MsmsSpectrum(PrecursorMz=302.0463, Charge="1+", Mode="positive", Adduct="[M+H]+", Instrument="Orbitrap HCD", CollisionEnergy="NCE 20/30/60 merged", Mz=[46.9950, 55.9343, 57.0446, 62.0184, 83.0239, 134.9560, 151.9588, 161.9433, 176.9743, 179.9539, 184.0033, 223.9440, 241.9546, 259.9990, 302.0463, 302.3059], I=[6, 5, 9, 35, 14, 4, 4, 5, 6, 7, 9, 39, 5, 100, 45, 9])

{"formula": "C12H13Cl2N3O2", "smiles": "Cc1n[nH]c(=O)n1-c1cc(OC(C)C)c(Cl)cc1Cl"}
